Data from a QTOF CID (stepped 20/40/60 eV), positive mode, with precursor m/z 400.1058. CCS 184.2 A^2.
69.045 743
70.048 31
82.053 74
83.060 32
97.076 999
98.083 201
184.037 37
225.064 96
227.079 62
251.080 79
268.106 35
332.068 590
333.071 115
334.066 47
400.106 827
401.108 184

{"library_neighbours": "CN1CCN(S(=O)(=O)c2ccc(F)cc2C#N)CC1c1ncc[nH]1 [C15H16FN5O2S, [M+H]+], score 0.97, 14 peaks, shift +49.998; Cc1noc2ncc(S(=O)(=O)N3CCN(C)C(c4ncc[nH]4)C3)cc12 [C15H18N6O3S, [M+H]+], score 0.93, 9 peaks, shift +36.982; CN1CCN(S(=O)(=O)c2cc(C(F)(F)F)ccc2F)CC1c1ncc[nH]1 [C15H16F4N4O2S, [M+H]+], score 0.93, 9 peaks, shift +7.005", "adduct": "[M+H]+", "formula": "C16H16F3N5O2S", "smiles": "CN1CCN(S(=O)(=O)c2ccc(C(F)(F)F)cc2C#N)CC1c1ncc[nH]1"}
